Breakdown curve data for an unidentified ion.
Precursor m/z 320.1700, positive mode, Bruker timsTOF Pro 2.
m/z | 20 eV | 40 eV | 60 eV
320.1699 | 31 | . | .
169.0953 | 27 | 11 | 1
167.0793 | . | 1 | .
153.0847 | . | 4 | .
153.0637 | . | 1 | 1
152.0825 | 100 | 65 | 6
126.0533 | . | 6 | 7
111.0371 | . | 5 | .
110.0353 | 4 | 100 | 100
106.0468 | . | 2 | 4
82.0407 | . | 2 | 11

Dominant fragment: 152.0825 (C7H10N3O+) at low energy, 110.0353 (C4H4N3O+) at high energy.
Adduct: [M+H]+
Fragments: 169.0953 C6H12F3N2+, 152.0825 C7H10N3O+, 110.0353 C4H4N3O+
Formula: C13H20F3N5O
Smiles: CCCn1cc(NC(=O)N2CCN(CC(F)(F)F)CC2)cn1
Name: N-(1-propyl-1H-pyrazol-4-yl)-4-(2,2,2-trifluoroethyl)piperazine-1-carboxamide
